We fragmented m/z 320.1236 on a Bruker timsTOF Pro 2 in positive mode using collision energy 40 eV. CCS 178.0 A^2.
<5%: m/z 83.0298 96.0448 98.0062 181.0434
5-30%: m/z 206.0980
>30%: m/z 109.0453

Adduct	[M+H]+
Candidate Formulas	C11H13F4N7 (-1.7 ppm), C16H18FN3OS (+2.7 ppm), C9H23Cl2N5O3 (-4.6 ppm), C9H22ClN3O7 (+5.3 ppm), C8H17ClF3N7O (+8.8 ppm); 47 CHNOPSFCl formulas within 10 ppm
Formula	C16H18FN3OS
Diagnostic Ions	109.0453 = fluorobenzyl
Smiles	O=C(NCc1nccs1)C1CCN(Cc2ccc(F)cc2)C1
